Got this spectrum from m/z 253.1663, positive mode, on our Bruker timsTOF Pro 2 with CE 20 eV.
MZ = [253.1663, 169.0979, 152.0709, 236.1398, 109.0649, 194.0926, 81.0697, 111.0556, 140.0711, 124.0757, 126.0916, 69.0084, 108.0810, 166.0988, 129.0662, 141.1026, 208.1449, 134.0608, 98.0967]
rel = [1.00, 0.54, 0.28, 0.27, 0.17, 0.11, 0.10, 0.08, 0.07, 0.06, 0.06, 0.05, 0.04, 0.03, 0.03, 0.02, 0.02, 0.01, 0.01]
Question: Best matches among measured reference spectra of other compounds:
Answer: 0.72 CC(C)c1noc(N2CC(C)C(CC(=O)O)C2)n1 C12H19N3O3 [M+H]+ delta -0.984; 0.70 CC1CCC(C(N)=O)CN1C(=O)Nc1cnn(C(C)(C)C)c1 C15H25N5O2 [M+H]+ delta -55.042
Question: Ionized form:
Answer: [M+H]+
Question: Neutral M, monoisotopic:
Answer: 252.1586
Question: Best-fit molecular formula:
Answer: C12H20N4O2
Question: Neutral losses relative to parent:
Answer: H3N (ammonia) to 236.1398
Question: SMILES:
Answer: CC(C)c1noc(N2CC(C(N)=O)CCC2C)n1
